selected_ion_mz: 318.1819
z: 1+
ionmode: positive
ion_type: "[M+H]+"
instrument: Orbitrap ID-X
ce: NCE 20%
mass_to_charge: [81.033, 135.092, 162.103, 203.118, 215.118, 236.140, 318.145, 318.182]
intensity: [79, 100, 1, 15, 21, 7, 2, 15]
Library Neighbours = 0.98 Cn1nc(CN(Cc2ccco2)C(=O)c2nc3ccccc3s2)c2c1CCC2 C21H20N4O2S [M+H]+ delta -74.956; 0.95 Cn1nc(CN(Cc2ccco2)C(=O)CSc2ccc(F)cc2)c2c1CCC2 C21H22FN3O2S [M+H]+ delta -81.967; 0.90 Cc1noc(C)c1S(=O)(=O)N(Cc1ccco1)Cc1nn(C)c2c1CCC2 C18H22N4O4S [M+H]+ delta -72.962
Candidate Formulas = C10H23N9OS (0.0 ppm), C8H25FN7O3P (+1.8 ppm), C17H23N3O3 (+2.2 ppm), C13H27F3NO2P (+4.6 ppm); 12 CHNOPSFCl formulas within 5 ppm
Formula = C17H23N3O3
Smiles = CCOCC(=O)N(Cc1ccco1)Cc1nn(C)c2c1CCC2
